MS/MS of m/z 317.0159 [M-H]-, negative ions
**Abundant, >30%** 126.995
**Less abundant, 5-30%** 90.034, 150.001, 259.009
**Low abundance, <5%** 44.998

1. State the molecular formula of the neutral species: C15H11ClN2O2S
2. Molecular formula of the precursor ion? C15H10ClN2O2S-
3. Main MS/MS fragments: 126.995 C6H4ClO-
4. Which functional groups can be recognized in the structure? amide; benzene ring; thiazole; aryl chloride
5. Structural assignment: O=C(COc1ccc(Cl)cc1)Nc1ccc2ncsc2c1
6. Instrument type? Orbitrap ID-X
7. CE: 60% (normalized)
